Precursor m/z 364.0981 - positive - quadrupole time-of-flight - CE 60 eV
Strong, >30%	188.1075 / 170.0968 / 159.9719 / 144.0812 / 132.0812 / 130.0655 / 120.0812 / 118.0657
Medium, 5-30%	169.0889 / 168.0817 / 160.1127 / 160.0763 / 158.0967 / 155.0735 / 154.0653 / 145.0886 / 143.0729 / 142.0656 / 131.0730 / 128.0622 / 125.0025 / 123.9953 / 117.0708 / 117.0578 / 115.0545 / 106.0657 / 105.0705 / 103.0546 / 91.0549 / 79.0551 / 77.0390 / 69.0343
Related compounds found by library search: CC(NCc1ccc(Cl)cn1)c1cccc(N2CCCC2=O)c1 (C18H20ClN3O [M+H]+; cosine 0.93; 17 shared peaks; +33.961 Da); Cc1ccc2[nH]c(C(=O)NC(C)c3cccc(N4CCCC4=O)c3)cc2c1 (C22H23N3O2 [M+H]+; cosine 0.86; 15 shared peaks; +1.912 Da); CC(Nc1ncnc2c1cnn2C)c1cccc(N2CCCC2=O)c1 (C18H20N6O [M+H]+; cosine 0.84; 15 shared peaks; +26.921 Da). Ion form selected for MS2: [M+H]+. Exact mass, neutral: 363.0905. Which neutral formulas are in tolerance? C11H18ClF4N5S (+0.2 ppm), C18H19Cl2N3O (+0.8 ppm), C11H20F2NO8P (+3.8 ppm); 109 CHNOPSFCl formulas within 10 ppm. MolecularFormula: C18H19Cl2N3O. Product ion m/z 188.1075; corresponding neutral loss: C6H6Cl2N2. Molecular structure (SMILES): CC(NCc1ncc(Cl)cc1Cl)c1cccc(N2CCCC2=O)c1.
